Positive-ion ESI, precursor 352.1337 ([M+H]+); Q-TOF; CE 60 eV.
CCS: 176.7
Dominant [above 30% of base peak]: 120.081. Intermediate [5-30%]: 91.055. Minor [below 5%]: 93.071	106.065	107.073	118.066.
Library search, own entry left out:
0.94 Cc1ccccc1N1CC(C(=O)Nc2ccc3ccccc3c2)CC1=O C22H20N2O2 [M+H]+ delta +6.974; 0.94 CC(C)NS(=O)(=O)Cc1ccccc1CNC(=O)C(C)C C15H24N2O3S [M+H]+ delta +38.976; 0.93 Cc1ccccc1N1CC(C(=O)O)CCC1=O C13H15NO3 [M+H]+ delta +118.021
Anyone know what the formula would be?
C16H21N3O4S
Which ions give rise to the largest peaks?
120.081 C8H10N+, 118.066 C8H8N+, 91.055 C7H7+
Functional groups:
carboxylic acid; aniline nitrogen; sulfonamide; benzene ring; imidazole
Which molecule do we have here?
3-[N-(2-methylphenyl)-1-ethyl-2-methyl-1H-imidazole-4-sulfonamido]propanoic acid
Assigned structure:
CCn1cc(S(=O)(=O)N(CCC(=O)O)c2ccccc2C)nc1C
